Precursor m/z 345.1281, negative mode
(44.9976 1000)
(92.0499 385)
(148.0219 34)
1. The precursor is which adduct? [M+HCOO]-
2. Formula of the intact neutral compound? C17H20N2OS
3. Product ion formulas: 148.0219 C8H6NS-; 92.0499 C6H6N-
4. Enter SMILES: N(CC1(c2cccs2)CCCC1)C(=O)Nc1ccccc1
5. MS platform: Orbitrap ID-X
6. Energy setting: 60% (normalized)
